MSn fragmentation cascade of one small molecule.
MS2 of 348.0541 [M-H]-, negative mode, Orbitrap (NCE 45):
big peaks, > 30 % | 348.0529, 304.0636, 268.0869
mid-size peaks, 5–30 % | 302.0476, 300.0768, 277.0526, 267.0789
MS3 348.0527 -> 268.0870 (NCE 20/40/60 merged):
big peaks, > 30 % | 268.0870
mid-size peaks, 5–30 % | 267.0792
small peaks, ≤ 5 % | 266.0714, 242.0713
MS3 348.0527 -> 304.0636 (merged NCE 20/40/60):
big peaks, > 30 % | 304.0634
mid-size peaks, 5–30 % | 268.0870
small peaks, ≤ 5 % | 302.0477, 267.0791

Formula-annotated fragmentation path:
C19H11ClN3O2- -(CHClO2)-> C18H10N3-
C19H11ClN3O2- -(CO2)-> C18H11ClN3-
{"formula": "C19H12ClN3O2", "class": "Naphthyridines", "smiles": "O=C(O)c1ccc2c(c1)nc(Nc1cccc(Cl)c1)c1ccncc12", "name": "Silmitasertib"}
